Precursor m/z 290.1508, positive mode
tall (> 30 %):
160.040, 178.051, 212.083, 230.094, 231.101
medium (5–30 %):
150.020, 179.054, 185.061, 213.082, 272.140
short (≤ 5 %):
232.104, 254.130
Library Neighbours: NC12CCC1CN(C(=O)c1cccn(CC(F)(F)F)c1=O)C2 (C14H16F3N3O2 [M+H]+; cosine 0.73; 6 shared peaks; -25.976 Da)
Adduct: [M+H]+
Formula: C15H19N3O3
Fragments: 272.140 C15H18N3O2+, 230.094 C12H12N3O2+, 212.083 C12H10N3O+, 185.061 C12H9O2+, 178.051 C9H8NO3+, 160.040 C9H6NO2+, 150.020 C7H4NO3+
Smiles: NC12CCC1CN(C(=O)c1coc3c1C(=O)NCCC3)C2
Instrument: Bruker timsTOF Pro 2
Collision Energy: 40 eV
